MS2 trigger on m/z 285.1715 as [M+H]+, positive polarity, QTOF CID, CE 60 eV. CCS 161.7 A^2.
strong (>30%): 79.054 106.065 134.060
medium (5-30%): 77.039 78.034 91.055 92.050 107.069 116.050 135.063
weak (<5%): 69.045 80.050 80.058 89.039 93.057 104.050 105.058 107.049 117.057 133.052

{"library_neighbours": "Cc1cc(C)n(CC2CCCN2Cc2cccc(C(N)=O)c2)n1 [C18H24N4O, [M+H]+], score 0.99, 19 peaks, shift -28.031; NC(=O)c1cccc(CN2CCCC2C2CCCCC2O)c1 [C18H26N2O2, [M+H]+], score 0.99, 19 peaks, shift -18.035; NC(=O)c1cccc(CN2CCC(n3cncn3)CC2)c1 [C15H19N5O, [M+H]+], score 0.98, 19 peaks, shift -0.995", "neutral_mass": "284.1637", "candidate_formulas": "C16H20N4O (+1.8 ppm), C12H26ClFN2O2 (-8.7 ppm), C10H25ClN4O3 (+9.5 ppm); 16 CHNOPSFCl formulas within 10 ppm", "formula": "C16H20N4O", "fragments": "134.060 C8H8NO+; 116.050 C8H6N+; 106.065 C7H8N+; 79.054 C6H7+; 77.039 C6H5+", "smiles": "n1cc[nH]c1C1CCCCN1Cc1cccc(C(N)=O)c1"}
